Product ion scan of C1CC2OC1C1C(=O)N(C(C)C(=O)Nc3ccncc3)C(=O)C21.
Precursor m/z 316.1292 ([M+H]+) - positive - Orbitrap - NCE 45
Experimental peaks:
abundant (> 30 %)	95.0601 [C5H7N2+]
less abundant (5–30 %)	70.0284 [C3H4NO+], 79.0539 [C6H7+], 96.0440 [C5H6NO+], 97.0645 [C6H9O+], 194.0812 [C10H12NO3+]
low abundance (≤ 5 %)	107.0489 [C7H7O+], 176.0707 [C10H10NO2+]
